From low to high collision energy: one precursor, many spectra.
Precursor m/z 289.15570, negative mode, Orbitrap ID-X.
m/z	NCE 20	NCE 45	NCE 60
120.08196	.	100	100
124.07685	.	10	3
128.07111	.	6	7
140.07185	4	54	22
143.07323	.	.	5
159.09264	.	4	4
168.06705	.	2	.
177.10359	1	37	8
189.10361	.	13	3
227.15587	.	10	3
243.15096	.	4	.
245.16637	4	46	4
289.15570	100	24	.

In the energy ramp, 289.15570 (C16H21N2O3-) starts as the base peak and 120.08196 (C8H10N-) ends as it.
{"adduct": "[M-H]-", "fragments": "245.16637 C15H21N2O-; 227.15587 C15H19N2-; 189.10361 C11H13N2O-; 177.10359 C10H13N2O-; 140.07185 C7H10NO2-; 120.08196 C8H10N-", "formula": "C16H22N2O3", "smiles": "O=C(CN1CCC(C(=O)O)CC1)Nc1ccc(C)cc1C"}
